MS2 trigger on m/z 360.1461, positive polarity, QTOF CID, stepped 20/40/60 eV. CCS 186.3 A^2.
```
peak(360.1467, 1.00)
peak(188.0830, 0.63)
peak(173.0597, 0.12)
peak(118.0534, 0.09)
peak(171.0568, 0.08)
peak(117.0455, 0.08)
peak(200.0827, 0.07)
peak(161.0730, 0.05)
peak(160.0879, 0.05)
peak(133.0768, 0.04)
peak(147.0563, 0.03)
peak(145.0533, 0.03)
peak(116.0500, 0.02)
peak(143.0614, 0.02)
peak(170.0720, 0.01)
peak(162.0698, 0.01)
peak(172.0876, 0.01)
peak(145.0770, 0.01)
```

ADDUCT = [M+H]+
NEUTRAL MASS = 359.1382
CANDIDATE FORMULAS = C13H22F4N3O2P (+0.7 ppm), C20H17N5O2 (+1.7 ppm), C18H22N3O3P (-2.9 ppm); 68 CHNOPSFCl formulas within 10 ppm
FORMULA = C20H17N5O2
SMILES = c1(C#N)ccc(CN2CCC(NC(=O)c3ccc4nccn4c3)C2=O)cc1
